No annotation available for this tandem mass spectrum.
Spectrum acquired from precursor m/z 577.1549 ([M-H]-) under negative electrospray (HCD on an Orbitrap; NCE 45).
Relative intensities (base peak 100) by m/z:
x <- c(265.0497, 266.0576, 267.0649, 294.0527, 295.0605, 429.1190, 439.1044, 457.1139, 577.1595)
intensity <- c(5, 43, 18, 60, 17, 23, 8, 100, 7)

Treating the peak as [M-H]- leaves a neutral of 577.1549 + 1.0073 = 578.1622 Da.
Formula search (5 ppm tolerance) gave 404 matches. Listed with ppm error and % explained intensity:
C28H31FO10S 0.0 ppm, 100%
C24H22N10O8 -0.1 ppm, 100%
C32H26N4O5S -0.4 ppm, 100%
C27H30O14 -2.4 ppm, 100%
Result: C27H30O14 (-2.4 ppm, RDBE 13). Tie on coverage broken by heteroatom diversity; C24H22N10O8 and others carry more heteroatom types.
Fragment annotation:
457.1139 C23H21O10-, loss of C4H8O4
439.1044 C23H19O9-, loss of C4H10O5
429.1190 C22H21O9-, loss of C5H8O5
295.0605 C17H11O5-, loss of C10H18O9
294.0527 C17H10O5-, loss of C10H19O9
267.0649 C16H11O4-, loss of C11H18O10
266.0576 C16H10O4-, loss of C11H19O10
So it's O=c1c(-c2ccc(OC3OC(CO)C(O)C(O)C3O)cc2)coc2c(C3OC(CO)C(O)C(O)C3O)c(O)ccc12, which fits C27H30O14.
